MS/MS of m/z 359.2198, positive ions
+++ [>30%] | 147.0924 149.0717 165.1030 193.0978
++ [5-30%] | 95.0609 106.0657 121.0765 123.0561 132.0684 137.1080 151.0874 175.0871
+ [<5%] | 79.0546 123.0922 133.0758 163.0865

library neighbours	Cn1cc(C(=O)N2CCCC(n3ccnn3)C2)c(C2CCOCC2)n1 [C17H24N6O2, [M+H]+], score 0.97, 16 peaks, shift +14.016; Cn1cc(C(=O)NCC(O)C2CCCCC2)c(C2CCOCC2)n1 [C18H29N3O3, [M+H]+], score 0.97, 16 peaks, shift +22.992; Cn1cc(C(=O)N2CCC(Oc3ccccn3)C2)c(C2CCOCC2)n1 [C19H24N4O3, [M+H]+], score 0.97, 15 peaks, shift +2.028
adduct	[M+H]+
neutral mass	358.2117
formula	C18H26N6O2
smiles	C1CC(c2nn(C)cc2C(=O)N2CCCC(Cn3ccnn3)C2)CCO1
instrument	Bruker timsTOF Pro 2
collision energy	40 eV
ccs	179.4
